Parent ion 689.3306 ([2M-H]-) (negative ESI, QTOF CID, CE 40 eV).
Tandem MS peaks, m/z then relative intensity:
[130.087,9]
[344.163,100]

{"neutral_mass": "345.1689", "fragments": "344.163 C18H22N3O4-, 130.087 C6H12NO2-", "formula": "C18H23N3O4", "rdbe": "9", "smiles": "Cc1ccc(-c2noc(CCC(=O)NC(C(=O)O)C(C)(C)C)n2)cc1"}
